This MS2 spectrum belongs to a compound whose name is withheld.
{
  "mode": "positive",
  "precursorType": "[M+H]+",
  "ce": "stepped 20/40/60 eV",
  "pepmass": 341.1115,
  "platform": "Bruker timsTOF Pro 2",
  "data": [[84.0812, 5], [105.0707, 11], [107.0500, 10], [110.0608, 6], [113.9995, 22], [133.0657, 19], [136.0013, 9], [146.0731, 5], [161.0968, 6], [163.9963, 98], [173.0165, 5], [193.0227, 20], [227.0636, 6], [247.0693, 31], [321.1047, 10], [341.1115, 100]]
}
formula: C16H15F3N2O3
name: 4-{1-[5-(trifluoromethyl)-1,3-oxazole-4-carbonyl]piperidin-4-yl}phenol
smiles: c1nc(C(=O)N2CCC(c3ccc(O)cc3)CC2)c(C(F)(F)F)o1
